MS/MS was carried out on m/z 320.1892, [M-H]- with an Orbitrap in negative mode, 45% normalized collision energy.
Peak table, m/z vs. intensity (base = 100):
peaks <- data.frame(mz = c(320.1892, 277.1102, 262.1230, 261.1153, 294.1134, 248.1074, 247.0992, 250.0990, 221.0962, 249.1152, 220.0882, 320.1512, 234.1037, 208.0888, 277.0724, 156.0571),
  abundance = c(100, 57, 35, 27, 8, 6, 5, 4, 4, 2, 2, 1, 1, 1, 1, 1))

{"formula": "C19H23N5", "smiles": "C(#N)c1c(C(C)C)cc(NCCN(C)C)n2c1nc1ccccc12"}
